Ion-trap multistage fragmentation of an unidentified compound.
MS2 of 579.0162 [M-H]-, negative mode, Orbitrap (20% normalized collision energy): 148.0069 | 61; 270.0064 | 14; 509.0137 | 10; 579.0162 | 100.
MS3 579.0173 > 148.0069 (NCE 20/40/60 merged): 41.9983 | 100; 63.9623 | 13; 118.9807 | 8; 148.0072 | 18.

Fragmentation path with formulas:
C23H17Cl2F4N2O5S- -(C19H11Cl2F4NO2)-> C4H6NO3S-
FORMULA	C23H18Cl2F4N2O5S
SMILES	CS(=O)(=O)CC(=O)N1CC2(C1)OCc1cc(C3=NOC(c4cc(Cl)c(F)c(Cl)c4)(C(F)(F)F)C3)ccc12
NAME	Sarolaner
